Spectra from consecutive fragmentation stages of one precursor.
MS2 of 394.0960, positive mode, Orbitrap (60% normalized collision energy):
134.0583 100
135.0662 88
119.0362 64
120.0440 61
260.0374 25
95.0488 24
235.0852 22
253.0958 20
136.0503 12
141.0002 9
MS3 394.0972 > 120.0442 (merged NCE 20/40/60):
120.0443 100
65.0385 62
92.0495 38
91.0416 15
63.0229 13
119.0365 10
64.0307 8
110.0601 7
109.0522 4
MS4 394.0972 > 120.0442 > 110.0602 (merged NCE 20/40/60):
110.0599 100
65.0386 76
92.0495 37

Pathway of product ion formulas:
C19H16N5O3S+ -(C12H10N4O2S)-> C7H6NO+
Which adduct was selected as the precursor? [M+H]+
Best-fit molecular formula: C19H15N5O3S
Top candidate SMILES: c1cc(NS(=O)(=O)c2ccccc2)ccc1C(=O)Nc1nc2ccncc2[nH]1
